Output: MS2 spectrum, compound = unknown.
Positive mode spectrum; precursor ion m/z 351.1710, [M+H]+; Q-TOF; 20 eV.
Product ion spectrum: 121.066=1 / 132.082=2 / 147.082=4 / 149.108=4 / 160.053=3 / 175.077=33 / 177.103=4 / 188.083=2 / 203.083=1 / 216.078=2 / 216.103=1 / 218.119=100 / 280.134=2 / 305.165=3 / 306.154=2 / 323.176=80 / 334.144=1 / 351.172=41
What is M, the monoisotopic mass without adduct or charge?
350.1630
Which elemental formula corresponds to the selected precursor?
C21H23N2O3+
Assignment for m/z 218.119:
C13H16NO2+
Chemical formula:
C21H22N2O3
Functional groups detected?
amide, lactam, methoxy, benzene ring, piperazine
What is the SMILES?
COc1ccc(C2CC2C(=O)N2CCNC(=O)C2c2ccccc2)cc1
